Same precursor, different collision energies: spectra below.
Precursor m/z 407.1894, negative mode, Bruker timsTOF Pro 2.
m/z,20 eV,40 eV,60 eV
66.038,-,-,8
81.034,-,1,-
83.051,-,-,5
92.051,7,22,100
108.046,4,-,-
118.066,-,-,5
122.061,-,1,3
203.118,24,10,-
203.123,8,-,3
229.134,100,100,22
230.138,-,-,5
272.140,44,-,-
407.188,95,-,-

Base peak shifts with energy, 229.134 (C14H17N2O-) first, then 92.051 (C6H6N-) at the top of the ramp.
1. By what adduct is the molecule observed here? [M-H]-
2. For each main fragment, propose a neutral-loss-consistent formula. 229.134 C14H17N2O-; 203.118 C12H15N2O-; 92.051 C6H6N-
3. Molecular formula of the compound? C23H25FN4O2
4. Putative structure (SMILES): Cc1ccc(-c2noc(C(C)N3CCCC(C(=O)Nc4ccccc4)C3)n2)cc1F
